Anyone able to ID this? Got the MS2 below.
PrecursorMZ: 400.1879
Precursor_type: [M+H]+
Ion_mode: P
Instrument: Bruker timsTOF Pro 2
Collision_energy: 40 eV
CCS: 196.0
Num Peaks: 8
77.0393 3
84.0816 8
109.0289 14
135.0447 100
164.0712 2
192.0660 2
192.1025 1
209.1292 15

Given [M+H]+, one obtains M = 400.1879 - 1.0073 = 399.1806 Da.
Accurate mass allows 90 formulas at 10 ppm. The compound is C21H25N3O5 (+3.0 ppm, 11 rings plus double bonds).
So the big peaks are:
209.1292 C11H17N2O2+, loss of C10H9NO3
135.0447 C8H7O2+, loss of C13H19N3O3; methylenedioxybenzyl or methoxybenzoyl
109.0289 C6H5O2+, loss of C15H21N3O3
84.0816 C5H10N+, loss of C16H16N2O5; tetrahydropyridinium (piperidine type)
In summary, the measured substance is COc1ccccc1C(=O)NCC(=O)N1CCC(NC(=O)c2ccoc2C)CC1, of composition C21H25N3O5.
